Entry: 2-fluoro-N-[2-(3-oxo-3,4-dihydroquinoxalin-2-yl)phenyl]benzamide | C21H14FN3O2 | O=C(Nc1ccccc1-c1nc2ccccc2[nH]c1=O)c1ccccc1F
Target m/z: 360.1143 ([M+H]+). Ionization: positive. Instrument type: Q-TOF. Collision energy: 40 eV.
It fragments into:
# dominant (over 30%)
123.0244 [C7H4FO+]
# intermediate (5 to 30%)
221.0713 [C14H9N2O+] / 95.0292 [C6H4F+]
# minor (up to 5%)
342.1034 [C21H13FN3O+] / 75.0228 [C6H3+]
CCS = 180.5
